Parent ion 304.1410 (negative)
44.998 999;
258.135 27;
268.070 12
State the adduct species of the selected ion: [M+HCOO]-. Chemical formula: C13H17N5O. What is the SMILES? c1ncccc1CNC(=O)Nc1c(C)nn(C)c1C. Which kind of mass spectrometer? Orbitrap ID-X. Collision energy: NCE 15/20/60 merged.
